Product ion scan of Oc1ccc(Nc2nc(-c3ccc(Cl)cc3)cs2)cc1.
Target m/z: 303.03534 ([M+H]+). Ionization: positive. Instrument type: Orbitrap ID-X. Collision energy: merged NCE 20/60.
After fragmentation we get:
big peaks (30-100%)	174.02469,303.03543
mid-size peaks (5-30%)	108.04428,109.05211,125.01517,134.01838,149.02933,165.02375,167.97957,267.05887
small peaks (0-5%)	104.04939,151.01966,166.01947,181.98262,208.99348,268.06677
